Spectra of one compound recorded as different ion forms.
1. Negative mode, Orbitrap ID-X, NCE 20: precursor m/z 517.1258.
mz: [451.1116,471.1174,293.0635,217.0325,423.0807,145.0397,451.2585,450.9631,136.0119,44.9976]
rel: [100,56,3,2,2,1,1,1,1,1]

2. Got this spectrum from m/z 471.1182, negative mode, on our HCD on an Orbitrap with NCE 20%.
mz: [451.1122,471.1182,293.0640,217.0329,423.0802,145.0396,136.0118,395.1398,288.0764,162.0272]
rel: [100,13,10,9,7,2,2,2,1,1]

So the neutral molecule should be 472.1276 from 517.1258 as [M+HCOO]-; 472.1255 from 471.1182 as [M-H]-.
Which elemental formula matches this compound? C22H16F4N6O2
Which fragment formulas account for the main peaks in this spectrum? from the [M-H]- precursor, 451.1122 C22H14F3N6O2-; 423.0802 C20H10F3N6O2-
Can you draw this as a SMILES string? O=C(c1cc(Cc2n[nH]c(=O)c3ccccc23)ccc1F)N1CCn2nc(C(F)(F)F)nc2C1
Compound: Fluzoparib
